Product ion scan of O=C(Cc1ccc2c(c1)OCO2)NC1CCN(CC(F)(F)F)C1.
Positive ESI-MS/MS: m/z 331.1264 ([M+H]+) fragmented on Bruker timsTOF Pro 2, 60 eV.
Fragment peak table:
- dominant, >30%: 135.045
- intermediate, 5-30%: 110.022 [C3H3F3N+],152.069 [C6H9F3N+],77.039,105.034 [C7H5O+],83.011 [C2H2F3+],79.055
- minor, <5%: 112.037 [C3H5F3N+]
CCS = 174.1
